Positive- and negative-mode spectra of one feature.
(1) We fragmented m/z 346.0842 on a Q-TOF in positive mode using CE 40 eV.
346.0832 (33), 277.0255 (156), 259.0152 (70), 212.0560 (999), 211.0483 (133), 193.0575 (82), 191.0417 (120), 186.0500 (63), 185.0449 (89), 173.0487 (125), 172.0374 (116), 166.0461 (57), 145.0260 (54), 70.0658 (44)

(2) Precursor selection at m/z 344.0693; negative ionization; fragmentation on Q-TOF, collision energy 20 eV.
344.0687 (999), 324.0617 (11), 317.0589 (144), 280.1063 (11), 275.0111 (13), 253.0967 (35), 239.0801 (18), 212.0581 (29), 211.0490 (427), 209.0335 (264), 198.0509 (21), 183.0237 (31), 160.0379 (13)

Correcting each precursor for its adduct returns 345.0769 from 346.0842 as [M+H]+, 345.0766 from 344.0693 as [M-H]-.
Question: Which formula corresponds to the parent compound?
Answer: C14H14F3N3O2S
Question: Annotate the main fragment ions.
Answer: from the [M+H]+ precursor, 277.0255 C10H8F3N2O2S+; 259.0152 C10H6F3N2OS+; 211.0483 C10H6F3N2+; 193.0575 C10H7F2N2+; 191.0417 C10H5F2N2+
Question: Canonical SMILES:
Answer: CC1(NS(=O)(=O)c2cnn(-c3cccc(C(F)(F)F)c3)c2)CC1
